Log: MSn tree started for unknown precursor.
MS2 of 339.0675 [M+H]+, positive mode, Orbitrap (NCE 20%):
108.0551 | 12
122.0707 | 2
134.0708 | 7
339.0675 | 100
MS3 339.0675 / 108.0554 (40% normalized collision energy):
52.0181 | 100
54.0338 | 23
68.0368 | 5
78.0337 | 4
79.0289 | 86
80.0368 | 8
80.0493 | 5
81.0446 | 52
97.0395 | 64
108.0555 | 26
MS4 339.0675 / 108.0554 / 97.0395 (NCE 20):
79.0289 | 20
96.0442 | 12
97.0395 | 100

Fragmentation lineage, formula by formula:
C14H16ClN4O2S+, minus C9H10ClNO2S gives C5H6N3+
Q: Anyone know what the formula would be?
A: C14H15ClN4O2S
Q: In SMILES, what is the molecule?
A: Cc1ccc(S(=O)(=O)NC2CN(c3cnccn3)C2)cc1Cl
